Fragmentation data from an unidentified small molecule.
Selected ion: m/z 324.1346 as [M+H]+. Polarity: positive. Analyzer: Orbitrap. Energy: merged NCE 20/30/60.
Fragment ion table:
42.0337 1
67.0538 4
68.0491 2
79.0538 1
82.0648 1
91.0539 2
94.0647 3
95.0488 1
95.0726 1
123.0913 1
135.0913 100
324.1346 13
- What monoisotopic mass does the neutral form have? 323.1270
- Give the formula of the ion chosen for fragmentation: C18H18N3O3+
- Fragment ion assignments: 135.0913 C8H11N2+
- m/z 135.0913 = C8H11N2+
- Identify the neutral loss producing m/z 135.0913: C10H7NO3
- Molecular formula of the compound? C18H17N3O3
- Degree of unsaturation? 12
- Notes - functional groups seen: amide, benzene ring, pyrazole
- Structural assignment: Cn1nc(CNC(=O)c2cc(=O)c3ccccc3o2)cc1C1CC1
